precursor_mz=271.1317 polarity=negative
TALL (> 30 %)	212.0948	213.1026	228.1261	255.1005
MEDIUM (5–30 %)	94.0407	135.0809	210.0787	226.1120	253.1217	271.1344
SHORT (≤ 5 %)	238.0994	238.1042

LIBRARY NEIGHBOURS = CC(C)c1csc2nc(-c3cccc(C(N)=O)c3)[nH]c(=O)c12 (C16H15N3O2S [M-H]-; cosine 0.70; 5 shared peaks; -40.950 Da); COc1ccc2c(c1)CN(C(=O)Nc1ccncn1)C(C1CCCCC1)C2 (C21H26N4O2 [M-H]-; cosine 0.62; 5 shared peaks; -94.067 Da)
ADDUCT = [M-H]-
FORMULA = C13H16N6O
RDBE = 9
SMILES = CC(C)(C)c1ncc(NC(=O)c2nccnc2N)cn1
INSTRUMENT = Bruker timsTOF Pro 2
COLLISION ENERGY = 40 eV
CCS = 169.2
